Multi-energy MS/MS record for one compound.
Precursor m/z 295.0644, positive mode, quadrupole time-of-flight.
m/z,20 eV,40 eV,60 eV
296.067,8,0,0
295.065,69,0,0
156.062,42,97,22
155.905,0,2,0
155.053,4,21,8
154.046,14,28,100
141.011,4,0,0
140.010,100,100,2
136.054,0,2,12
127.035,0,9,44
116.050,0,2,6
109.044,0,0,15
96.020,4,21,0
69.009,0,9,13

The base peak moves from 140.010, C4H2N3O3+, at the lowest energy to 154.046, C8H6F2N+, at the highest.
Adduct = [M+H]+
Fragments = 156.062 C8H8F2N+, 154.046 C8H6F2N+, 140.010 C4H2N3O3+, 136.054 C8H7FN+, 127.035 C7H5F2+, 109.044 C7H6F+
Formula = C12H8F2N4O3
Smiles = O=C(c1n[nH]cc1[N+](=O)[O-])N1CCc2c(F)cc(F)cc21
